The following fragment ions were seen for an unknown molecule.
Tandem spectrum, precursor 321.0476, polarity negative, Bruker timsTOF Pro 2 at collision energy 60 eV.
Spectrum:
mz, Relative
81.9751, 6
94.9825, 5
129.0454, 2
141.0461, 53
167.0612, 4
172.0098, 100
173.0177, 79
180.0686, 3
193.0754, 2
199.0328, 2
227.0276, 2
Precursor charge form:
[M-H]-
MolecularFormula:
C15H15ClN2O2S
Suggested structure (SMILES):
O=C(Nc1cccnc1-c1ccc(Cl)s1)C1CCOCC1
